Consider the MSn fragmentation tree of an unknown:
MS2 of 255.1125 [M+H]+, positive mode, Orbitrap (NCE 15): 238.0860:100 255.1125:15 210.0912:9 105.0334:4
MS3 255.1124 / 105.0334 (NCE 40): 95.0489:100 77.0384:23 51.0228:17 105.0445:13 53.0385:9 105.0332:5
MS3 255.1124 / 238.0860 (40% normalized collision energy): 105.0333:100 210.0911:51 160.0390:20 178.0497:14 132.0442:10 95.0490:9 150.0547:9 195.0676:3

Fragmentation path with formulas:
C15H15N2O2+, minus C8H10N2O gives C7H5O+
C15H15N2O2+, minus H3N gives C15H12NO2+
Formula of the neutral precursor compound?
C15H14N2O2
Substance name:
Nepafenac
Give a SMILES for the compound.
NC(=O)Cc1cccc(C(=O)c2ccccc2)c1N
